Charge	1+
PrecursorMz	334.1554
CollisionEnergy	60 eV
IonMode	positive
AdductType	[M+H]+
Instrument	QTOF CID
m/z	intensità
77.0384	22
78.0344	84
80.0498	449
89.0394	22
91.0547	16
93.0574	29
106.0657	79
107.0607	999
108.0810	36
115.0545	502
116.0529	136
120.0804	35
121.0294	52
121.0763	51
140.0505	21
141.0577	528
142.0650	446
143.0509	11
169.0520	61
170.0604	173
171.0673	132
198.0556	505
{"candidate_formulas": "C20H19N3O2 (+1.2 ppm), C15H20ClN7 (+3.8 ppm), C12H23F4N3OS (-5.0 ppm); 48 CHNOPSFCl formulas within 10 ppm", "formula": "C20H19N3O2", "fragments": "198.0556 C12H8NO2+, 171.0673 C11H9NO+, 170.0604 C11H8NO+, 142.0650 C10H8N+, 141.0577 C10H7N+, 107.0607 C6H7N2+, 80.0498 C5H6N+, 78.0344 C5H4N+", "groups": "amide; benzene ring; pyridine", "smiles": "CCC(NC(=O)c1ccc(Oc2cccnc2)cc1)c1ccncc1", "name": "4-(pyridin-3-yloxy)-N-[1-(pyridin-4-yl)propyl]benzamide"}
